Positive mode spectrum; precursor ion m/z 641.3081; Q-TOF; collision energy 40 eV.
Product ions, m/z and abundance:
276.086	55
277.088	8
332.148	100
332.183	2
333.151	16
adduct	[2M+Na]+
formula	C17H19N5O
precursor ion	C34H38N10NaO2+
fragments	332.148 C17H19N5NaO+; 276.086 C13H11N5NaO+
smiles	Cc1cnc(C(=O)Nc2nc3ccccc3n2C(C)(C)C)cn1
